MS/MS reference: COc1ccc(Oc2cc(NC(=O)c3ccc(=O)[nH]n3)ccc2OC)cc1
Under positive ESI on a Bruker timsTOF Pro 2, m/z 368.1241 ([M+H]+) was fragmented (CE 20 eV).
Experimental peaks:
368.125:44
350.114:34
260.067:100
246.111:5
245.080:37
242.058:4
232.073:88
214.062:3
138.055:3
123.045:86
123.020:28
95.050:2
CCS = 194.7
